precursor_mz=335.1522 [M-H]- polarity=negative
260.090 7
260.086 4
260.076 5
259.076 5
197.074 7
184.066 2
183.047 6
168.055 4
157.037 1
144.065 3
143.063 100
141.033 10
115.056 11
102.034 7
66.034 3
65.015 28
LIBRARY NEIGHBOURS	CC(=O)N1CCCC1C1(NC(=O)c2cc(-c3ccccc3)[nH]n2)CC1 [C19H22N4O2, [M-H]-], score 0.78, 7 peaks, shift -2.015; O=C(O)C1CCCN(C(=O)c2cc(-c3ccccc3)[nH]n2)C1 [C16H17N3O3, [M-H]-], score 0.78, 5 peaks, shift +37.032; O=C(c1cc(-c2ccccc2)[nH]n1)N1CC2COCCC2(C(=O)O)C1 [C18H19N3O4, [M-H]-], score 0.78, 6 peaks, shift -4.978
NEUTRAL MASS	336.1586
FORMULA	C19H20N4O2
PRECURSOR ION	C19H19N4O2-
FRAGMENTS	197.074 C12H9N2O-, 143.063 C9H7N2-, 65.015 C3HN2-
SMILES	COCCN(Cc1ccccn1)C(=O)c1cc(-c2ccccc2)[nH]n1
NAME	N-(2-methoxyethyl)-5-phenyl-N-[(pyridin-2-yl)methyl]-1H-pyrazole-3-carboxamide
INSTRUMENT	Bruker timsTOF Pro 2
COLLISION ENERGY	60 eV
CCS	188.4
